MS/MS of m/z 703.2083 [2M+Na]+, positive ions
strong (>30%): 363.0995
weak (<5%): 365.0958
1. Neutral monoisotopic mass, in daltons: 340.1093
2. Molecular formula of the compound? C15H20N2O5S
3. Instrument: Bruker timsTOF Pro 2
4. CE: 60 eV
5. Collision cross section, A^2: 246.0
